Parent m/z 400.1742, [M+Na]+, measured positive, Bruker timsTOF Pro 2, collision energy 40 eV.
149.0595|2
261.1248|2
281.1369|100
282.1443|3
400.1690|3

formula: C21H23N5O2
fragments: 281.1369 C14H18N4NaO+
smiles: Cc1ccn2cc(C(=O)NC3CCN(C(=O)Nc4ccccc4)CC3)nc2c1
